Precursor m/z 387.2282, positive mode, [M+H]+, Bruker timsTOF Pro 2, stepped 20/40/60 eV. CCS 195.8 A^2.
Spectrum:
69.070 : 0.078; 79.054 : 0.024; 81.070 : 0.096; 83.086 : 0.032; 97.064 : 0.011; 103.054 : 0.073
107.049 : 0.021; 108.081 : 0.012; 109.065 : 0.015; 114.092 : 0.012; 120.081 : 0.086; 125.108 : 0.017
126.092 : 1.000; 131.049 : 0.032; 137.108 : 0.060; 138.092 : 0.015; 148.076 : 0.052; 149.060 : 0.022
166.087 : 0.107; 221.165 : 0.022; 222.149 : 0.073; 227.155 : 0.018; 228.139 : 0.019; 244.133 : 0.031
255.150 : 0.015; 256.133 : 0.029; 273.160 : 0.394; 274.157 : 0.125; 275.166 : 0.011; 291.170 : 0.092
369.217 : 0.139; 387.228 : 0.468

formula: C22H30N2O4
smiles: O=C(NCC(C(=O)O)c1ccccc1)C1CCC(NC(=O)C2CCCC2)CC1
